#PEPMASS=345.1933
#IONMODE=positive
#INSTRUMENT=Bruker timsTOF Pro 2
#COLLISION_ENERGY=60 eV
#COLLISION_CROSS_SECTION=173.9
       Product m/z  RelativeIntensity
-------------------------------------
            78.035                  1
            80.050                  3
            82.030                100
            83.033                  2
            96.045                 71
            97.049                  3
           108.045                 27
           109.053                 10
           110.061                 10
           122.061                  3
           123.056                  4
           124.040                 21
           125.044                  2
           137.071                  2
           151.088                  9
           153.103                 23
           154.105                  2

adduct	[M+H]+
neutral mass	344.1848
fragments	153.103 C8H13N2O+; 151.088 C8H11N2O+; 124.040 C6H6NO2+; 123.056 C6H7N2O+; 110.061 C6H8NO+; 108.045 C6H6NO+; 96.045 C5H6NO+; 82.030 C4H4NO+
formula	C18H24N4O3
rdbe	9
groups	amide; tertiary amine; pyridine; pyrrolidine
smiles	Cc1noc(C)c1C(=O)N1CCC(Oc2ccnc(CN(C)C)c2)C1
